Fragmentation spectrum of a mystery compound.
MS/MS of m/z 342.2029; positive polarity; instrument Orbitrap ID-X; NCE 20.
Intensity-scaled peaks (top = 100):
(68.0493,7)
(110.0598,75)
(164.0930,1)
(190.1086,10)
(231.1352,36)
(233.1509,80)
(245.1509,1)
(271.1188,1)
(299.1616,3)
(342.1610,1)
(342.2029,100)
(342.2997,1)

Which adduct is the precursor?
[M+H]+
What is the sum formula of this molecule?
C17H23N7O
Can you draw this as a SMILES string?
CCn1cnc2c(N3CCN(Cc4c(C)noc4C)CC3)ncnc21
